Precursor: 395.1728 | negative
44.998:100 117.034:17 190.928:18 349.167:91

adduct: [M+HCOO]-
formula: C20H22N4O2
fragments: 349.167 C20H21N4O2-, 117.034 C8H5O-
smiles: Cc1cc(N2CCC(NC(=O)c3cc4ccccc4o3)CC2)nc(C)n1
instrument: Orbitrap ID-X
collision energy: 20% (normalized)
